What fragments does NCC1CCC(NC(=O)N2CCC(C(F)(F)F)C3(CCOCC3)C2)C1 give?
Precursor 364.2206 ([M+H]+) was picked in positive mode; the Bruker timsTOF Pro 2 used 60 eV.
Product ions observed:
77.040,14
79.055,39
81.071,82
109.045,10
115.036,16
127.036,9
135.042,21
138.053,16
141.052,14
149.059,9
152.069,11
164.069,31
164.108,10
176.069,11
178.085,100
180.100,22
192.100,9
204.101,11
206.116,11
224.127,38
